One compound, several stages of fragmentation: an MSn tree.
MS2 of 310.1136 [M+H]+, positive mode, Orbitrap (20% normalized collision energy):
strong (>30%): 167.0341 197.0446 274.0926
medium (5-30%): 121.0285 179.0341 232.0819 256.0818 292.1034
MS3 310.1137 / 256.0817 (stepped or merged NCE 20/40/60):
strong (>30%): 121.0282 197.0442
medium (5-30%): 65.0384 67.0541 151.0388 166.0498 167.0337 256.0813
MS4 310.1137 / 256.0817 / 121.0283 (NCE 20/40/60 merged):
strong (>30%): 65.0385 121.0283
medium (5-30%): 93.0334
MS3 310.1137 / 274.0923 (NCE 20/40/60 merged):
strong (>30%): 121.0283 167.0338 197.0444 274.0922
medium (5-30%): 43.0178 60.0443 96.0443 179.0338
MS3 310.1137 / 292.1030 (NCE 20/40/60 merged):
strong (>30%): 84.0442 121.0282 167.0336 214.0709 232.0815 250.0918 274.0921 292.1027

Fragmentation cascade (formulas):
C11H20NO9+, minus H6O3 gives C11H14NO6+
C11H20NO9+, minus H4O2 gives C11H16NO7+
C11H20NO9+, minus H2O gives C11H18NO8+
{"formula": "C11H19NO9", "np_class": "Carbohydrates / Aminosugars and aminoglycosides / Aminosugars", "smiles": "CC(=O)NC1C(O)CC(O)(C(=O)O)OC1C(O)C(O)CO", "name": "N-acetylneuraminic acid", "reported_from": "Homo sapiens"}
